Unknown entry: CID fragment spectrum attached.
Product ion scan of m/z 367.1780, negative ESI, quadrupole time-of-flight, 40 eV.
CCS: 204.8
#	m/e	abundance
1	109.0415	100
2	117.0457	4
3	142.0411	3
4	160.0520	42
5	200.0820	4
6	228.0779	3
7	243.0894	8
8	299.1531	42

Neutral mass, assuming [M-H]-: 367.1780 + 1.0073 = 368.1853 Da.
How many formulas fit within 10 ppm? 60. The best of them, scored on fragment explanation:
C13H24N10OS -0.7 ppm, 100%
C20H24N4O3 +1.2 ppm, 100%
C18H29N2O4P -3.3 ppm, 100%
Result: C20H24N4O3 (+1.2 ppm, RDBE 11). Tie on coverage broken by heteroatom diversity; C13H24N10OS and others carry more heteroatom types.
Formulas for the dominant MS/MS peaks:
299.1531 C16H19N4O2-, loss of C4H4O
243.0894 C12H11N4O2-, loss of C8H12O
228.0779 C12H10N3O2-, loss of C8H13NO
200.0820 C11H10N3O-, loss of C9H13NO2
160.0520 C8H6N3O-, loss of C12H17NO2
117.0457 C7H5N2-, loss of C13H18N2O3
109.0415 C5H5N2O-, loss of C15H18N2O2
Bond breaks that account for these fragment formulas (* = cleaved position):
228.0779 *NC(=O)c1cccc(-c2noc(C3CC3)n2)c1
109.0415 *c1noc(C2CC2)n1
Solution: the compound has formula C20H24N4O3 and SMILES CC(C)(C)N1CC(NC(=O)c2cccc(-c3noc(C4CC4)n3)c2)CC1=O.
